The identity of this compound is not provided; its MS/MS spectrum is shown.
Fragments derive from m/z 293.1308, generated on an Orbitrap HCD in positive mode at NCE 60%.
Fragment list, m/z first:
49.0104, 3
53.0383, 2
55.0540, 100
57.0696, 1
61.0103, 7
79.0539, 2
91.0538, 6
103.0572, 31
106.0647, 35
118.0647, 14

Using [M+H]+, the arithmetic 293.1308 - 1.0073 gives 292.1235 Da for M.
Taking C15H20N2O2S from the 15 candidates at 5 ppm (-3.5 ppm error, RDBE 7).
Subformula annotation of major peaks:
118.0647 C8H8N+, loss of C7H13NO2S
106.0647 C7H8N+, loss of C8H13NO2S
103.0572 C5H11S+, loss of C10H10N2O2
61.0103 C2H5S+, loss of C13H16N2O2
55.0540 C4H7+, loss of C11H14N2O2S
It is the C15H20N2O2S compound drawn as CSCC(C)(C)C(=O)N1CC(=O)Nc2ccccc2C1.
